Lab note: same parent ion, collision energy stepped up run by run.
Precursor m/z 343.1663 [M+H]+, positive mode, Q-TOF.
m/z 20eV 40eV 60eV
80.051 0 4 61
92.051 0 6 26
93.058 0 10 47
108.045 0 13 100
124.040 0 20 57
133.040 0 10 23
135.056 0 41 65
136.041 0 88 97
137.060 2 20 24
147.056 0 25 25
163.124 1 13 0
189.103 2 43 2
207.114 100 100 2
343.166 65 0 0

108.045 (C6H6NO+) becomes the base peak at high energy, while 207.114 (C11H15N2O2+) holds that role at low energy.
fragments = 207.114 C11H15N2O2+; 189.103 C11H13N2O+; 163.124 C10H15N2+; 147.056 C8H7N2O+; 137.060 C8H9O2+; 136.041 C7H6NO2+; 135.056 C7H7N2O+; 133.040 C7H5N2O+
formula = C19H22N2O4
smiles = COc1ccc2c(c1)OC(C)(C)CN(Cc1ncccc1C(=O)O)C2
